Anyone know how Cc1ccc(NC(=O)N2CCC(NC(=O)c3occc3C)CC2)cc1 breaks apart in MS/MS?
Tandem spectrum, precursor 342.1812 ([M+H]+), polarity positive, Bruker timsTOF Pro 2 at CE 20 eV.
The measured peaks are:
- intense: 235.108
- moderate: 109.029, 126.055
- faint: 84.081, 170.039, 192.102, 209.128, 342.182
